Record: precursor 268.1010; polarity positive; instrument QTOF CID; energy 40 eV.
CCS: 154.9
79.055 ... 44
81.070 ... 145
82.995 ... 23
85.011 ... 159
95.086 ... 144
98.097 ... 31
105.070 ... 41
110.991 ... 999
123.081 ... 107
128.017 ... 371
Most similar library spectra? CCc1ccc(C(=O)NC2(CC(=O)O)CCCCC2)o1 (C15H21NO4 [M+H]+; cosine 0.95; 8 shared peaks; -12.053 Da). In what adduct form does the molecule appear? [M+H]+. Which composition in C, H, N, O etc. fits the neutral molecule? C13H17NO3S. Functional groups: carboxylic acid, amide, thiophene. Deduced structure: O=C(O)CC1(NC(=O)c2cccs2)CCCCC1.
